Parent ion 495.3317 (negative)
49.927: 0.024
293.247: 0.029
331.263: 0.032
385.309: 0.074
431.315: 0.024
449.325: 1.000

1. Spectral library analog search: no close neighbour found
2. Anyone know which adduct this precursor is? [M+HCOO]-
3. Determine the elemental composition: C27H46O5
4. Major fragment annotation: 449.325 C27H45O5-, 385.309 C26H41O2-, 331.263 C22H35O2-
5. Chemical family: Steroids and steroid derivatives / Bile acids, alcohols and derivatives
6. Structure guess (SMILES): CCC1C(O)C2C(CC(O)C3(C)C(C(C)CC(C)C(=O)O)CCC23)C2(C)CCC(O)CC12
7. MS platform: Orbitrap ID-X
8. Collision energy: NCE 15/20/60 merged
